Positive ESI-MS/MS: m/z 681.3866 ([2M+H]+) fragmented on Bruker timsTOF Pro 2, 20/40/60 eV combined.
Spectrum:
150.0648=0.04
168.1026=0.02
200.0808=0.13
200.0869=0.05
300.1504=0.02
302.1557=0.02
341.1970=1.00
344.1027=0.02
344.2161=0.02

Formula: C19H24N4O2
Smiles: c1nccn1-c1cccc(CNC(=O)N2CC3CCCC(C2)C3O)c1
